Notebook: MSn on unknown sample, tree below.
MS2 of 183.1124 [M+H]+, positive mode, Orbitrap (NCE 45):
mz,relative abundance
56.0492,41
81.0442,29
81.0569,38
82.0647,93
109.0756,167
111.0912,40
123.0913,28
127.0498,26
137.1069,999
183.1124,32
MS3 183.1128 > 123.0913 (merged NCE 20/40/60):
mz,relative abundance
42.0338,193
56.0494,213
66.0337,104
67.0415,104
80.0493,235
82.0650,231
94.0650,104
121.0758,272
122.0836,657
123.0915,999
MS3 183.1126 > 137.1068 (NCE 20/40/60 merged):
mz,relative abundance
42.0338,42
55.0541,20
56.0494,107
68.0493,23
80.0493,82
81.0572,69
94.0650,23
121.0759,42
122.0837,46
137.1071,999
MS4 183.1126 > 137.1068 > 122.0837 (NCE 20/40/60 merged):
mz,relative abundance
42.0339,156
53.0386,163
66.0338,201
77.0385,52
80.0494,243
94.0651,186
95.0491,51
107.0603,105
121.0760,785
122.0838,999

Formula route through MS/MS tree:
C9H15N2O2+ -(C2H4O2)-> C7H11N2+
C9H15N2O2+ -(CH2O2)-> C8H13N2+ -(CH3)-> C7H10N2+
Neutral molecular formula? C9H14N2O2. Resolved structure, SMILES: Cc1nn(C)c(C)c1C(C)C(=O)O. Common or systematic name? 2-(trimethyl-1H-pyrazol-4-yl)propanoic acid.
